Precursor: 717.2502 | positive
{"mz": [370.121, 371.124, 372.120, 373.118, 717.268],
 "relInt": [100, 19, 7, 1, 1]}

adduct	[2M+Na]+
formula	C17H21N3O3S
precursor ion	C34H42N6NaO6S2+
instrument	Bruker timsTOF Pro 2
collision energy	20 eV
ccs	244.6
